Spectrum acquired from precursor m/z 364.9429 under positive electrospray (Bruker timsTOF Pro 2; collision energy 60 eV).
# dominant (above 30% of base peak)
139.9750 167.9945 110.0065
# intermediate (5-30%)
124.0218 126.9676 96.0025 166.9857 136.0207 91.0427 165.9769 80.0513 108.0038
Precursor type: [M+H]+
Give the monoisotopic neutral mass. 363.9340
Empirical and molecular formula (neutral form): C14H9BrN2OS2
What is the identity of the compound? N-(2-bromophenyl)-2-(thiophen-2-yl)-1,3-thiazole-5-carboxamide
Identify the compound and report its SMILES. O=C(Nc1ccccc1Br)c1cnc(-c2cccs2)s1
